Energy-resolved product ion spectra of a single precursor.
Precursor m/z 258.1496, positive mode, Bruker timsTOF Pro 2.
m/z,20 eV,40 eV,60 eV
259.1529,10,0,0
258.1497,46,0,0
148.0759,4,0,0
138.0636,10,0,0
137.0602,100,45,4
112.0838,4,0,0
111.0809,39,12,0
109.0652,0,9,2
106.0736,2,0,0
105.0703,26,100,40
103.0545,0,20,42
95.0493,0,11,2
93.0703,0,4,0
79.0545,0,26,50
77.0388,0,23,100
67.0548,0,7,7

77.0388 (C6H5+) becomes the base peak at high energy, while 137.0602 (C8H9O2+) holds that role at low energy.
{"adduct": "[M+H]+", "fragments": "137.0602 C8H9O2+; 111.0809 C7H11O+; 105.0703 C8H9+; 103.0545 C8H7+; 95.0493 C6H7O+; 79.0545 C6H7+; 77.0388 C6H5+", "formula": "C16H19NO2", "smiles": "Cc1oc(C)c(C(=O)NCCc2ccccc2)c1C", "name": "2,4,5-trimethyl-N-(2-phenylethyl)furan-3-carboxamide"}
